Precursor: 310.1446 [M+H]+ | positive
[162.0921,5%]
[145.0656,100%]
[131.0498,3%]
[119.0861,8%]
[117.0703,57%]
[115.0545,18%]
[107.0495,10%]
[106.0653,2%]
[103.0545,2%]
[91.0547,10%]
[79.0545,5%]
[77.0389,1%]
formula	C19H19NO3
fragments	145.0656 C10H9O+; 119.0861 C9H11+; 117.0703 C9H9+; 115.0545 C9H7+; 91.0547 C7H7+
diagnostic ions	91.0547 = benzyl/tropylium
smiles	O=C(O)CC(NC(=O)c1cccc2c1CCC2)c1ccccc1
instrument	Bruker timsTOF Pro 2
collision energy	40 eV
ccs	173.5
